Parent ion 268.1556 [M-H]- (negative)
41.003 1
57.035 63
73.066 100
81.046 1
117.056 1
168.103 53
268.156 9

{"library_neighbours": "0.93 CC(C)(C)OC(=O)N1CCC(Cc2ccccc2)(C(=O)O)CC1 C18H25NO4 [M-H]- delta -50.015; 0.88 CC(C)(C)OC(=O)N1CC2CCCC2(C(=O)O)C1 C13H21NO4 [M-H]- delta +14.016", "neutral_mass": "269.1627", "formula": "C14H23NO4", "fragments": "168.103 C9H14NO2-; 73.066 C4H9O-; 57.035 C3H5O-", "rdbe": "4", "smiles": "CC(C)(C)OC(=O)N1CC(C(=O)O)C2(CCCC2)C1", "instrument": "Orbitrap ID-X", "collision_energy": "NCE 45%"}
